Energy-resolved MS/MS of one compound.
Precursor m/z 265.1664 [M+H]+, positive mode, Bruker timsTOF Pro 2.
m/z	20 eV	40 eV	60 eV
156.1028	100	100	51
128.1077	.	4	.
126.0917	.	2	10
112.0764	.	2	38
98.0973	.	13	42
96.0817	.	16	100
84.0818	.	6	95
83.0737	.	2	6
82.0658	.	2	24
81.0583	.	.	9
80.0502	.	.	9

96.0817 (C6H10N+) becomes the base peak at high energy, while 156.1028 (C8H14NO2+) holds that role at low energy.
- Molecular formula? C13H20N4O2
- In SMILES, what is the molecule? COCC(=O)N1CCCC1Cn1cc(C2CC2)nn1
